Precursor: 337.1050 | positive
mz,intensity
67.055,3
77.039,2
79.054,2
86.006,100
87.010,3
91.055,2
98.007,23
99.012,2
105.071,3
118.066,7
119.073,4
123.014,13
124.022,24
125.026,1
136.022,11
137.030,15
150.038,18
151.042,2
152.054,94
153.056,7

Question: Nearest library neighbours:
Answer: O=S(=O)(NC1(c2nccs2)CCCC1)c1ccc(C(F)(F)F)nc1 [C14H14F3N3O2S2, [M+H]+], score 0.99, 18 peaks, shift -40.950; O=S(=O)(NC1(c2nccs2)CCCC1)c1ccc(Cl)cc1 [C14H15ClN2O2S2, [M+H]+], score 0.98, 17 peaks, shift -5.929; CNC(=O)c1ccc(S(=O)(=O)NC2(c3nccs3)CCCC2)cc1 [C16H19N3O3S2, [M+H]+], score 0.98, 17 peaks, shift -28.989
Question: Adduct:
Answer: [M+H]+
Question: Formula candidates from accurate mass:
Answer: C13H21FN2O3S2 (-0.1 ppm), C16H20N2O2S2 (+3.3 ppm), C14H11F3N6O (+9.2 ppm); 93 CHNOPSFCl formulas within 10 ppm
Question: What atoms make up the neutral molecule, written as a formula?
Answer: C16H20N2O2S2
Question: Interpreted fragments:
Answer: 152.054 C8H10NS+, 124.022 C6H6NS+, 86.006 C3H4NS+
Question: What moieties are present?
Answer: sulfonamide; benzene ring; thiazole
Question: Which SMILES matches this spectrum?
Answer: Cc1ccc(C)c(S(=O)(=O)NC2(c3nccs3)CCCC2)c1
Question: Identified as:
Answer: 2,5-dimethyl-N-[1-(1,3-thiazol-2-yl)cyclopentyl]benzene-1-sulfonamide
Question: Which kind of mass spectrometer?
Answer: Bruker timsTOF Pro 2
Question: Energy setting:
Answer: 60 eV
Question: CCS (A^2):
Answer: 172.8
